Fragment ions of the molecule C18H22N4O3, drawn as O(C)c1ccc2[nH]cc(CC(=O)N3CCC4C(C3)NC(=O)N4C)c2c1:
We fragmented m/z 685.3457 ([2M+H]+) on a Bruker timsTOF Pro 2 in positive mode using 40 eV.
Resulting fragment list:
156.113 93 C7H14N3O+
160.077 67 C10H10NO+
188.071 43 C11H10NO2+
343.177 999 C18H23N4O3+
CCS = 236.5
